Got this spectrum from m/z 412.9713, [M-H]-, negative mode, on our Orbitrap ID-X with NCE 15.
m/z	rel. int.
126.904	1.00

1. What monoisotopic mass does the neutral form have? 413.9787
2. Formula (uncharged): C16H15IO3S
3. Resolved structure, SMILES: COc1ccc(CC(=O)O)cc1SCc1ccccc1I
